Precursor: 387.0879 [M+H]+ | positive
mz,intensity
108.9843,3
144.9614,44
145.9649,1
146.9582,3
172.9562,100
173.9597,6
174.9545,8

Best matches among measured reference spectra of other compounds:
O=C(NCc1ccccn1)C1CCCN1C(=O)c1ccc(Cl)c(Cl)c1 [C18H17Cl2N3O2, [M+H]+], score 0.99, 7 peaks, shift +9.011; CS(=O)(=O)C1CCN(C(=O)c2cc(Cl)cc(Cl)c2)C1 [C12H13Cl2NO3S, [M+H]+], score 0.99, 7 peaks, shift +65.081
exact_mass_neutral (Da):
386.0800
Candidate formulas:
C17H20Cl2N2O4 (+1.6 ppm), C13H21ClF5O3P (-8.0 ppm), C21H20ClO3P (-8.4 ppm); 190 CHNOPSFCl formulas within 10 ppm
From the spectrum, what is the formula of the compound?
C17H20Cl2N2O4
Inferred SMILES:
CC(CCC(=O)O)NC(=O)C1CCCN1C(=O)c1cc(Cl)cc(Cl)c1
MS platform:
Bruker timsTOF Pro 2
CE:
60 eV
CCS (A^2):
192.6
